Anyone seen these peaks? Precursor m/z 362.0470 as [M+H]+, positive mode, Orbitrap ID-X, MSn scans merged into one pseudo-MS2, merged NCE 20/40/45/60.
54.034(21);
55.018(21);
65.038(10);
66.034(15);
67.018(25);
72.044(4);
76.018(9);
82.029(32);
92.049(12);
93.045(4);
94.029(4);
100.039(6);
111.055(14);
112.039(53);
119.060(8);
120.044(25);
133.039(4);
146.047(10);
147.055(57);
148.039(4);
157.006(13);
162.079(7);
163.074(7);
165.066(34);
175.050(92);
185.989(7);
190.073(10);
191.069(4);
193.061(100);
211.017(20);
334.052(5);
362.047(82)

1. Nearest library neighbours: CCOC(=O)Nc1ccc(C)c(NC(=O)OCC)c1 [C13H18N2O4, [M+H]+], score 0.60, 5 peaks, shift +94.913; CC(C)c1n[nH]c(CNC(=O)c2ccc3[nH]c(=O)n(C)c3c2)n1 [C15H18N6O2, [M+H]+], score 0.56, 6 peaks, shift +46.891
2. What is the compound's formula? C12H15N3O6S2
3. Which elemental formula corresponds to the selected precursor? C12H16N3O6S2+
4. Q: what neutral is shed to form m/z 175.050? C3H9NO4S2
5. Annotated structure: CS(=O)(=O)CCNS(=O)(=O)c1ccc(N2C(=O)CCC2=O)nc1
